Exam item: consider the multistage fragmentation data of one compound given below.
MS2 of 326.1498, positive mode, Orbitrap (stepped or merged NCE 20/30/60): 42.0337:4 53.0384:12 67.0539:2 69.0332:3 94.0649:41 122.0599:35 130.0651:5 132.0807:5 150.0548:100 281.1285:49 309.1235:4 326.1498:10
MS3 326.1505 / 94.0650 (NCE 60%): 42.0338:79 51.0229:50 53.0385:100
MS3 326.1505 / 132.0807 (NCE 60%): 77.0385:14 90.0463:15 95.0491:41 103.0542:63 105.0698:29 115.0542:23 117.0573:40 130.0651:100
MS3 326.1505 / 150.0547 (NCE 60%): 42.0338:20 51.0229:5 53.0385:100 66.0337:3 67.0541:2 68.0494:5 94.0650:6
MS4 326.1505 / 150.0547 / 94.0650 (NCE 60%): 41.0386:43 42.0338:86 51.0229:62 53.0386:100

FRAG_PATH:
C18H20N3O3+, minus C12H12N2O3 gives C6H8N+
C18H20N3O3+, minus C9H10N2O3 gives C9H10N+
C18H20N3O3+, minus C10H12N2O gives C8H8NO2+, minus C2O2 gives C6H8N+
ADDUCT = [M+H]+
FORMULA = C18H19N3O3
SMILES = Cc1nc(C2CC2)oc1C(=O)N1Cc2ccccc2CC1C(N)=O
NAME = (3S)-2-(2-cyclopropyl-4-methyl-1,3-oxazole-5-carbonyl)-1,2,3,4-tetrahydroisoquinoline-3-carboxamide
